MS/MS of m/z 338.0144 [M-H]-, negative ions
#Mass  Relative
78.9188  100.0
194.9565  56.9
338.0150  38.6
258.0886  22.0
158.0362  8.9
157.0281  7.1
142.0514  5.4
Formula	C13H14BrN3O3
Diagnostic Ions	78.9188 = bromide
Groups	amide; alcohol; pyridine; pyrazole; aryl bromide
Smiles	O=C(NC1CCOCC1O)c1cnn2cccc(Br)c12
Instrument	Bruker timsTOF Pro 2
Collision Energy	stepped 20/40/60 eV
Ccs	166.7
